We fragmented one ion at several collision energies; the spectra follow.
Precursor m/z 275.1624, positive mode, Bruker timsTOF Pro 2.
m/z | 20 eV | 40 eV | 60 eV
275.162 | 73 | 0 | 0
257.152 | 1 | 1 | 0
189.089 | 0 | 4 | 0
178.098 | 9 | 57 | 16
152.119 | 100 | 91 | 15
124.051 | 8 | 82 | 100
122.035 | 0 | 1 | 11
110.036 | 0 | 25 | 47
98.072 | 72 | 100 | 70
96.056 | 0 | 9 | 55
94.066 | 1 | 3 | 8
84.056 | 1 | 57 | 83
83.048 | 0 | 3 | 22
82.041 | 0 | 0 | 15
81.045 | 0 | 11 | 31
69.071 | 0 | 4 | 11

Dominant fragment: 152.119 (C8H14N3+) at low energy, 124.051 (C5H6N3O+) at high energy.
How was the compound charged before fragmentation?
[M+H]+
Give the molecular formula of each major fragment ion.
178.098 C9H12N3O+; 152.119 C8H14N3+; 124.051 C5H6N3O+; 122.035 C5H4N3O+; 110.036 C4H4N3O+; 98.072 C4H8N3+; 96.056 C4H6N3+; 84.056 C3H6N3+
Proposed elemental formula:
C13H18N6O
Deduced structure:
Cn1ccc(NC(=O)Nc2cc(C3CCCC3)[nH]n2)n1
